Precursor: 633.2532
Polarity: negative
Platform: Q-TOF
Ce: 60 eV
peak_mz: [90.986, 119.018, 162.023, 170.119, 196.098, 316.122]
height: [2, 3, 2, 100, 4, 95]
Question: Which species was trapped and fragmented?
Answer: [2M-H]-
Question: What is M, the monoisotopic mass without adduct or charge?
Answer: 317.1297
Question: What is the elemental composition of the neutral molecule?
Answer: C14H23NO5S
Question: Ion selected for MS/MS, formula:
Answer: C28H45N2O10S2-
Question: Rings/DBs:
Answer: 4
Question: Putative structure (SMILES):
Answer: O=C(O)C(CNC(=O)C1CCCS1(=O)=O)C1CCCCC1
